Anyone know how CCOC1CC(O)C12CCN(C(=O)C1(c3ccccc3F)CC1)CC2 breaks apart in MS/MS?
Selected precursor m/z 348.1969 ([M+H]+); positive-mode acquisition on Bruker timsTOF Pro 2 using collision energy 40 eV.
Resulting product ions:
Product m/z | intensity | ion
109.0452 | 5 | C7H6F+
115.0549 | 15 | 
133.0456 | 6 | C9H6F+
135.0612 | 100 | C9H8F+
CCS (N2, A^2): 180.0
